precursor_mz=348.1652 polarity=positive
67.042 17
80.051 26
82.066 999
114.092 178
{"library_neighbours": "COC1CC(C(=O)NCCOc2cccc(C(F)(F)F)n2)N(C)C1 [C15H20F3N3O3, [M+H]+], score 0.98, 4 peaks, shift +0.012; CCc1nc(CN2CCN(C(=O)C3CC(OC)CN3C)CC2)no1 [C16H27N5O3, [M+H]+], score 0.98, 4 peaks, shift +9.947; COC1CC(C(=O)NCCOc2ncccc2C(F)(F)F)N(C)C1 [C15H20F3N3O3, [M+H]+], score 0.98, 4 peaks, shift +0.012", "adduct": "[M+H]+", "neutral_mass": "347.1569", "candidate_formulas": "C15H25NO8 (-0.3 ppm), C10H22N9O3P (-1.1 ppm), C14H20F3N5O2 (+2.9 ppm); 50 CHNOPSFCl formulas within 10 ppm", "formula": "C14H20F3N5O2", "fragments": "114.092 C6H12NO+, 82.066 C5H8N+", "groups": "amide; methoxy; tertiary amine; pyrrolidine; pyrimidine; trifluoromethyl", "smiles": "COC1CC(C(=O)NCCNc2nccc(C(F)(F)F)n2)N(C)C1", "name": "(2S,4S)-4-methoxy-1-methyl-N-(2-{[4-(trifluoromethyl)pyrimidin-2-yl]amino}ethyl)pyrrolidine-2-carboxamide", "instrument": "Bruker timsTOF Pro 2", "collision_energy": "60 eV", "ccs": "173.3"}
